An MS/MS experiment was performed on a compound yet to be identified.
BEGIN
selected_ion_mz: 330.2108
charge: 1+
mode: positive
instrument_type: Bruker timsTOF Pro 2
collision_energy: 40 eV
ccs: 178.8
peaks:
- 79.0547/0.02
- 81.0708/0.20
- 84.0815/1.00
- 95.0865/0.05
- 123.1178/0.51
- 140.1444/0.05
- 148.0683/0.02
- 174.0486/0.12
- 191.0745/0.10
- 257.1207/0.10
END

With [M+H]+ as the ion type, we get M = 330.2108 - 1.0073 = 329.2035.
Mass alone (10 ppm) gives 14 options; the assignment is C15H25F2N5O, error +2.5 ppm, RDBE 5.
Fragment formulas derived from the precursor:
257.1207 C11H15F2N4O+, loss of C4H11N
174.0486 C6H6F2N3O+, loss of C9H20N2
123.1178 C9H15+, loss of C6H11F2N5O
84.0815 C5H10N+, loss of C10H16F2N4O; tetrahydropyridinium (piperidine type)
81.0708 C6H9+, loss of C9H17F2N5O
Fragment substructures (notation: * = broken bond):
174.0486 *C(=O)Nc1cnn(CC(F)F)c1
Taken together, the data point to CC1(C)CC(NC(=O)Nc2cnn(CC(F)F)c2)CC(C)(C)N1 (C15H25F2N5O).
